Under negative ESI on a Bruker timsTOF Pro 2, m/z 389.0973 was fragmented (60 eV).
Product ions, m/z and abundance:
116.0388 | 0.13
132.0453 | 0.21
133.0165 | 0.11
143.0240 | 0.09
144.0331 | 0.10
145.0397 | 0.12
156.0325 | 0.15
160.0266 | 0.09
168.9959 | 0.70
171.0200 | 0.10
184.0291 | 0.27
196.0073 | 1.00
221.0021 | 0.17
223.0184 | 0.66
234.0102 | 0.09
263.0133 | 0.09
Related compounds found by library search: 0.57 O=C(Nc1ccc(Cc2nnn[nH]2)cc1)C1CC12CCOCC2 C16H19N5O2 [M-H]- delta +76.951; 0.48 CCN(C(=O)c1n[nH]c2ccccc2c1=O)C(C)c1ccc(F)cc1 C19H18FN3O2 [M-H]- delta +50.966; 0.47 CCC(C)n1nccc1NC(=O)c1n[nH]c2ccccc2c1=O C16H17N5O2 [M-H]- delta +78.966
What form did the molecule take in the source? [M-H]-
What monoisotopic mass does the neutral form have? 390.1050
Possible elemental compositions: C19H19FN2O4S (-1.0 ppm), C14H14N8O6 (+2.4 ppm), C21H20ClFO4 (+3.0 ppm), C17H16F2N6OS (-7.3 ppm); 173 CHNOPSFCl formulas within 10 ppm
What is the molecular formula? C19H19FN2O4S
Which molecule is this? 5-(1-fluoro-2-phenylethyl)-3-[(4-methanesulfonyl-3-methoxyphenyl)methyl]-1,2,4-oxadiazole
In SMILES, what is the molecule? COc1cc(Cc2noc(C(F)Cc3ccccc3)n2)ccc1S(C)(=O)=O
